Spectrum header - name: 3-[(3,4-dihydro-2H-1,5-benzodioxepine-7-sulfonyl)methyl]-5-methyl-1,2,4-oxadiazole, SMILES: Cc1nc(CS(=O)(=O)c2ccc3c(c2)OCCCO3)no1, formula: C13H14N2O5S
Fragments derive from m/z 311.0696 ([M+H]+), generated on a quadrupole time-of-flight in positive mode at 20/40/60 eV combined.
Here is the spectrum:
tall:
121.0293 150.0686 205.0980
medium:
109.0291 122.0368 163.0766 311.0698
Collision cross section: 171.8
